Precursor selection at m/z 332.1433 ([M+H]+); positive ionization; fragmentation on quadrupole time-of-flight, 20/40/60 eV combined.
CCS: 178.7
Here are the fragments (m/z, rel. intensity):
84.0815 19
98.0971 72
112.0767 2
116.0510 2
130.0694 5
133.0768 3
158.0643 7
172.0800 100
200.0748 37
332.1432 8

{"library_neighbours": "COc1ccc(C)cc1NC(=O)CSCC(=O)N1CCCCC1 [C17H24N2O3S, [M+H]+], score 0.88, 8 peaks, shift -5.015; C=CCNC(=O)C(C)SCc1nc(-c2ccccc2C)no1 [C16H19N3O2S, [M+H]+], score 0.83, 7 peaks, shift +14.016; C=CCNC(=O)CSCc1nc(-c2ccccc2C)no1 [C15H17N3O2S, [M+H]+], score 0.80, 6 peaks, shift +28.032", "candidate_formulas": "C9H23ClFN7OS (+0.9 ppm), C17H21N3O2S (+1.7 ppm), C11H24Cl2FN5O (+5.5 ppm), C18H22NO3P (+6.9 ppm), C14H23Cl2N5 (+9.0 ppm); 53 CHNOPSFCl formulas within 10 ppm", "formula": "C17H21N3O2S", "smiles": "Cc1ccccc1-c1noc(CSCC(=O)N2CCCCC2)n1"}
